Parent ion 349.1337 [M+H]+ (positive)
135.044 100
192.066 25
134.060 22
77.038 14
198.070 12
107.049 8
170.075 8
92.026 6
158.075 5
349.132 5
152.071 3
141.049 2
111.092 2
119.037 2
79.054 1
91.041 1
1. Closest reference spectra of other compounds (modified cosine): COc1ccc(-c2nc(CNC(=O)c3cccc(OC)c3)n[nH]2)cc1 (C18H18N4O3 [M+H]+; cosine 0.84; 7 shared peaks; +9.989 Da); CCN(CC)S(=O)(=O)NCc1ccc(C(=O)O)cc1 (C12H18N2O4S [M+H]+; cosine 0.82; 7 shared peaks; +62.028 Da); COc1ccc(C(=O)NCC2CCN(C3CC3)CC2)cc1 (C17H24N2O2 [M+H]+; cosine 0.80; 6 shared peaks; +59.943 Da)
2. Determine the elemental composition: C16H20N4O3S
3. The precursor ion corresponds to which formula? C16H21N4O3S+
4. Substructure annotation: amide; imide; methoxy; thioether; benzene ring
5. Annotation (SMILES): COc1ccc(C(=O)NC(=O)CSc2n[nH]c(C(C)(C)C)n2)cc1
6. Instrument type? Bruker timsTOF Pro 2
7. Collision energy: stepped 20/40/60 eV
8. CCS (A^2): 187.8
